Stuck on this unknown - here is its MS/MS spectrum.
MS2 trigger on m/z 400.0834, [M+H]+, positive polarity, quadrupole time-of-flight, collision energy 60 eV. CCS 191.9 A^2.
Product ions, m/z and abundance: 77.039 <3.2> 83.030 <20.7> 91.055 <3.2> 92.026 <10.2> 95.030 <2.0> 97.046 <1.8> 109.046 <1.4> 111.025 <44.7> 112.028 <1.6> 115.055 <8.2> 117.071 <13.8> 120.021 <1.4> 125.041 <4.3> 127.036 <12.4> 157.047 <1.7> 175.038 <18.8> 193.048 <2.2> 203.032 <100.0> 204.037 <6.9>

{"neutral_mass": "399.0752", "precursor_ion": "C18H17F3NO4S+", "fragments": "175.038 C8H6F3O+; 83.030 C2H5F2O+", "formula": "C18H16F3NO4S", "rdbe": "10", "groups": "amide; sulfone; benzene ring; trifluoromethyl", "smiles": "FC(F)(F)COc1ccc(C(=O)NC2CS(=O)(=O)Cc3ccccc32)cc1", "name": "N-(2,2-dioxo-3,4-dihydro-1H-2lambda6-benzothiopyran-4-yl)-4-(2,2,2-trifluoroethoxy)benzamide"}
